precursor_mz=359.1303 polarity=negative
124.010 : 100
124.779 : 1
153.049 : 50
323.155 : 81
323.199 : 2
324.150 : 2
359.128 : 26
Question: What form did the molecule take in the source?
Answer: [M+Cl]-
Question: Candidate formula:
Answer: C15H24N4O2S
Question: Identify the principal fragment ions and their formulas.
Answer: 323.155 C15H23N4O2S-; 153.049 C7H9N2S-; 124.010 C5H4N2S-
Question: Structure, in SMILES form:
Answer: C(C)(CN1CCOCC1)NC(=O)Nc1ccc(SCC)nc1
Question: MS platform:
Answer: Bruker timsTOF Pro 2
Question: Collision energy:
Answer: stepped 20/40/60 eV
Question: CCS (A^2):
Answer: 272.9
